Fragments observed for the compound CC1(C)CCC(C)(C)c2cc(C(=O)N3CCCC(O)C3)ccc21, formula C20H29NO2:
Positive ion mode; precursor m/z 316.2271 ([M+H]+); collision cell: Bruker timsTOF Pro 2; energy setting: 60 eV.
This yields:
30-100%: [91.055; 116.062; 117.070; 129.070; 130.078; 131.086; 143.086; 145.102; 157.102; 172.125; 215.144]
5-30%: [105.070; 115.055; 118.078; 119.085; 128.062; 142.078; 145.065; 159.117; 200.120]
